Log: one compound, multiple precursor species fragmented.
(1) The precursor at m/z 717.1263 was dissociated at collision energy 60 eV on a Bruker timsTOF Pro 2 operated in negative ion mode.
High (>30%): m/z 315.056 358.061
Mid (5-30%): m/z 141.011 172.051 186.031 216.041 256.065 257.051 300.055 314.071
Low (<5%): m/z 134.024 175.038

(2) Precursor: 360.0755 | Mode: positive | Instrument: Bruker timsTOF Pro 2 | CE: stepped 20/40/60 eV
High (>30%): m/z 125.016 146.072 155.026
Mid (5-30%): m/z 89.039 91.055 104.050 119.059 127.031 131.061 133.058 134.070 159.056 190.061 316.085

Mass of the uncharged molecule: 359.0668 from 717.1263 as [2M-H]-, 359.0682 from 360.0755 as [M+H]+.
{"formula": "C17H14ClN3O4", "fragments": "from the [M+H]+ precursor, 190.061 C9H8N3O2+, 155.026 C8H8ClO+, 127.031 C7H8Cl+, 125.016 C7H6Cl+, 91.055 C7H7+", "smiles": "Cc1c(Cl)cccc1OCC(=O)Nc1cccc(-c2noc(=O)[nH]2)c1", "name": "2-(3-chloro-2-methylphenoxy)-N-[3-(5-oxo-4,5-dihydro-1,2,4-oxadiazol-3-yl)phenyl]acetamide"}
